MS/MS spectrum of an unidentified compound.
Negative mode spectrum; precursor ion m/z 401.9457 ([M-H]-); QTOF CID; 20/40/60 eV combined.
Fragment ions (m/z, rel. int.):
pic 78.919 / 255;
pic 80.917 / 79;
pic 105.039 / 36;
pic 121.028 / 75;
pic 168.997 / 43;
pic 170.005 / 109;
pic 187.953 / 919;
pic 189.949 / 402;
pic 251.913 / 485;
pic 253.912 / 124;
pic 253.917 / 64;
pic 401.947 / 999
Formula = C14H11BrFNO5S
Groups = carboxylic acid; methoxy; aniline nitrogen; sulfonamide; benzene ring; aryl fluoride; aryl bromide
Smiles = COc1ccc(C(=O)O)cc1S(=O)(=O)Nc1ccc(F)cc1Br
Name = 3-[(2-bromo-4-fluorophenyl)sulfamoyl]-4-methoxybenzoic acid
